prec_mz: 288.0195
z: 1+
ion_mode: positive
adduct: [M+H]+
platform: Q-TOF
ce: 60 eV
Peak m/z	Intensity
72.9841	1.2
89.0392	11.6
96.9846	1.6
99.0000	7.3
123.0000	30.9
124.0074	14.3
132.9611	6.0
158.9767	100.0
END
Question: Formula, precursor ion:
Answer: C12H12Cl2NO3+
Question: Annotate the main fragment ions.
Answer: 158.9767 C7H5Cl2+; 124.0074 C7H5Cl+; 123.0000 C7H4Cl+
Question: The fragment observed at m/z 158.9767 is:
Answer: C7H5Cl2+
Question: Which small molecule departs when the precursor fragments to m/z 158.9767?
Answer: C5H7NO3
Question: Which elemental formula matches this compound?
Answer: C12H11Cl2NO3
Question: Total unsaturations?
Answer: 7
Question: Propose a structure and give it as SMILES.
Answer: O=C(Cc1c(Cl)cccc1Cl)NC1(C(=O)O)CC1
